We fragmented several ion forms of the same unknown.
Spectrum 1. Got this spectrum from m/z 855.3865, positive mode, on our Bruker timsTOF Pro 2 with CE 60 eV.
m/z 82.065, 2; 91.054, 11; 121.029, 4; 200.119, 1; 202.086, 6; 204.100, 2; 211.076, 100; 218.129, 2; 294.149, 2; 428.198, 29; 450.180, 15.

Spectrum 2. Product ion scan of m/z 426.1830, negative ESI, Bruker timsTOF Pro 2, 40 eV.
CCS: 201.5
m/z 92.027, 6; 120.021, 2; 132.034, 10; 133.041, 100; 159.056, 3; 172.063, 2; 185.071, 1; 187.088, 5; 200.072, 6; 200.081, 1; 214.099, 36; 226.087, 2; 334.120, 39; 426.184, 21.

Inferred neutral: 427.1896 from 855.3865 as [2M+H]+; 427.1903 from 426.1830 as [M-H]-
Which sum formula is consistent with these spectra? C26H25N3O3
Annotate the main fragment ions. from the [M-H]- precursor, 334.120 C19H16N3O3-, 214.099 C12H12N3O-, 200.072 C12H10NO2-, 133.041 C7H5N2O-, 132.034 C7H4N2O-
Structure, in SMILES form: N1(C(=O)c2cccc(OCc3ccccc3)c2)CCC(n2c(=O)[nH]c3ccccc32)CC1
Best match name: 1-{1-[3-(benzyloxy)benzoyl]piperidin-4-yl}-2,3-dihydro-1H-1,3-benzodiazol-2-one
